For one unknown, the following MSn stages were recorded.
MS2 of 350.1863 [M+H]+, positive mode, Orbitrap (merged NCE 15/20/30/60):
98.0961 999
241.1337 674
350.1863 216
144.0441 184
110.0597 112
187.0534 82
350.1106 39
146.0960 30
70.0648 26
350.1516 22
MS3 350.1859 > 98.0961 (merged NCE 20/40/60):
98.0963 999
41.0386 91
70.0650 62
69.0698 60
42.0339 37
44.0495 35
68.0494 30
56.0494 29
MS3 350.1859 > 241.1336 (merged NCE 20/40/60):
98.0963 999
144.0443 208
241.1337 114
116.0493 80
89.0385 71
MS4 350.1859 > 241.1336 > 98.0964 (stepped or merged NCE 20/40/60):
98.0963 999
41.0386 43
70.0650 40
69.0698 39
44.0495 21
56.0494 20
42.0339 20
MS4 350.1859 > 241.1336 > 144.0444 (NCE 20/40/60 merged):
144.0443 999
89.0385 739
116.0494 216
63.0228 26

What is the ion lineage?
C21H24N3O2+ -(C15H12N2O2)-> C6H12N+
C21H24N3O2+ -(C6H7NO)-> C15H17N2O+ -(C9H5NO)-> C6H12N+
C21H24N3O2+ -(C6H7NO)-> C15H17N2O+ -(C6H11N)-> C9H6NO+
formula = C21H23N3O2
smiles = C(Oc1ccnc(C)c1)C1CCN(C(=O)c2cc3ccccc3[nH]2)CC1
